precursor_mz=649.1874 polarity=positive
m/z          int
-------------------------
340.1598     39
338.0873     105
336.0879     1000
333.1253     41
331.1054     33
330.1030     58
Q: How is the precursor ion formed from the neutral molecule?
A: [2M+Na]+
Q: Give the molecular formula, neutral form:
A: C14H19NO5S
Q: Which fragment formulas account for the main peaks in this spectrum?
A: 336.0879 C14H19NNaO5S+
Q: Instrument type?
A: Bruker timsTOF Pro 2
Q: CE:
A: stepped 20/40/60 eV
Q: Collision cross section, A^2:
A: 250.5
